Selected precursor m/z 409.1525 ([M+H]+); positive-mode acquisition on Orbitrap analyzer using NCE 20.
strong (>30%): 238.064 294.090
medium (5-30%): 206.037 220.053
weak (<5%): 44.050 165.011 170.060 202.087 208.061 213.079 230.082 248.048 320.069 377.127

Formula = C20H25ClN2O5
Precursor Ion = C20H26ClN2O5+
Smiles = CCOC(=O)C1=C(COCCN)NC(C)=C(C(=O)OC)C1c1ccccc1Cl
Name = Levamlodipine
